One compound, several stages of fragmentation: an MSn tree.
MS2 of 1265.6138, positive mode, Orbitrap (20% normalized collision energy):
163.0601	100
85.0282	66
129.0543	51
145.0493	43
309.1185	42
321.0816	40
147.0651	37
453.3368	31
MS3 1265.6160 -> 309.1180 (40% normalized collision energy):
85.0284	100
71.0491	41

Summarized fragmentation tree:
C60H97O28+ -(C48H76O19)-> C12H21O9+
Adduct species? [M+H]+
Proposed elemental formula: C60H96O28
Any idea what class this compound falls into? Terpene glycosides
Suggested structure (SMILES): CC(=O)OC1C(OC(=O)C(C)C)C2(CO)C(CC1(C)C)C1=CCC3C4(C)CCC(OC5OC(C)C(OC6OC(C(=O)O)C(O)C(OC7OC(CO)C(O)C(O)C7OC7OC(CO)C(O)C(O)C7O)C6O)C(O)C5O)C(C)(C)C4CCC3(C)C1(C)C(O)C2O
